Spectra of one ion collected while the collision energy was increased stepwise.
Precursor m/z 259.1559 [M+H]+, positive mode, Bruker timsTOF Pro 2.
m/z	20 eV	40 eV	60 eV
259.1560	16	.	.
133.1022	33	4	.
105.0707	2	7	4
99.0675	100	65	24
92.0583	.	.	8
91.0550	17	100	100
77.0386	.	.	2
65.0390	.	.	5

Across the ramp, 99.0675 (C3H7N4+) is the base peak at the low end and 91.0550 (C7H7+) at the high end.
Note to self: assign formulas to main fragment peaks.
133.1022 C10H13+; 99.0675 C3H7N4+; 91.0550 C7H7+
Elemental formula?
C14H18N4O
Connectivity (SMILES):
CC(C)C(C(=O)Nc1nncn1C)c1ccccc1
